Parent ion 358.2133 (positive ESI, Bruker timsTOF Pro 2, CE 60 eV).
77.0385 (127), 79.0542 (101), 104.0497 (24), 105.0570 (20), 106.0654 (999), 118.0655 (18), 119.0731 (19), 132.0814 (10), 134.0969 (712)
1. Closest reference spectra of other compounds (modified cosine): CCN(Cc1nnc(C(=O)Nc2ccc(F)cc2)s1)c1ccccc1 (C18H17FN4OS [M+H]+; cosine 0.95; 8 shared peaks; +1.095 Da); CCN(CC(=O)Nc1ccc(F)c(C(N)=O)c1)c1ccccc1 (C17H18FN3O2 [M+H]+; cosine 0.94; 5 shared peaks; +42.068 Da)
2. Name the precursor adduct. [M+H]+
3. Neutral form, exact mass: 357.2052
4. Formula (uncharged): C20H27N3O3
5. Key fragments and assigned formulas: 134.0969 C9H12N+, 106.0654 C7H8N+, 79.0542 C6H7+, 77.0385 C6H5+
6. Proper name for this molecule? N-[4-(2,5-dioxopyrrolidin-1-yl)cyclohexyl]-2-[ethyl(phenyl)amino]acetamide
7. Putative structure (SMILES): CCN(CC(=O)NC1CCC(N2C(=O)CCC2=O)CC1)c1ccccc1
